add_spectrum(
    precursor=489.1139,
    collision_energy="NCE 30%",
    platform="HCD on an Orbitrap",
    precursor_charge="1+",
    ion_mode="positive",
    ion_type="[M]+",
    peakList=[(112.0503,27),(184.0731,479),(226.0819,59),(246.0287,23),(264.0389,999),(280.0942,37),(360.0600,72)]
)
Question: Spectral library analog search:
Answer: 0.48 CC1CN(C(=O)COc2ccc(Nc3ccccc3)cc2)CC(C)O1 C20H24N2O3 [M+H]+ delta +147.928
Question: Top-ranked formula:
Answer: C14H27N4O11P2+
Question: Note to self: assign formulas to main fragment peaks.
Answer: 360.0600 C10H20NO9P2+, 264.0389 C5H16NO7P2+, 184.0731 C5H15NO4P+
Question: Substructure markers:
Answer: 184.0731 = phosphocholine head group
Question: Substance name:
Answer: CDP-choline
Question: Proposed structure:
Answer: C[N+](C)(C)CCOP(=O)(O)OP(=O)(O)OCC1OC(n2ccc(N)nc2=O)C(O)C1O
Question: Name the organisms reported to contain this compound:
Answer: Homo sapiens, Caenorhabditis elegans
